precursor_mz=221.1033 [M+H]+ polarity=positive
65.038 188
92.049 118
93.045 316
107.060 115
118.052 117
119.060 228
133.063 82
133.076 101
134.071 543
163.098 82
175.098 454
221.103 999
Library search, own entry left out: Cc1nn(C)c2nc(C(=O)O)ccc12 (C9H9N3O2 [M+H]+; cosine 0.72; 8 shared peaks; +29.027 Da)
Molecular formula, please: C10H12N4O2
Identify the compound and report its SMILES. Cc1nn(C)cc1-c1ccn(CC(=O)O)n1
Instrument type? Orbitrap ID-X, MSn scans merged into one pseudo-MS2
Collision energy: stepped or merged NCE 20/40/45/60
